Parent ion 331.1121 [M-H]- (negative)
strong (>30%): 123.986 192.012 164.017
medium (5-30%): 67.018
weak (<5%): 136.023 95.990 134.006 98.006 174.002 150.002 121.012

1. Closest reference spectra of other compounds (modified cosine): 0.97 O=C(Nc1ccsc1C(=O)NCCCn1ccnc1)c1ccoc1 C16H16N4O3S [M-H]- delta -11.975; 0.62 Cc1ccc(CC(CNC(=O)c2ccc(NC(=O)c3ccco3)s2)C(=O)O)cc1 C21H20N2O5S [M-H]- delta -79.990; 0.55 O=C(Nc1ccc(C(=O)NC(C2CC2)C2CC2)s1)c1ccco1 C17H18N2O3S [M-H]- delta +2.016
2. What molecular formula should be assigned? C17H20N2O3S
3. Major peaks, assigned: 192.012 C9H6NO2S-, 164.017 C8H6NOS-, 136.023 C7H6NS-, 134.006 C7H4NS-, 123.986 C5H2NOS-, 95.990 C4H2NS-, 67.018 C4H3O-
4. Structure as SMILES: CC1CCC(NC(=O)c2sccc2NC(=O)c2ccoc2)CC1
5. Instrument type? Bruker timsTOF Pro 2
6. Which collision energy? 40 eV
7. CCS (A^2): 180.9
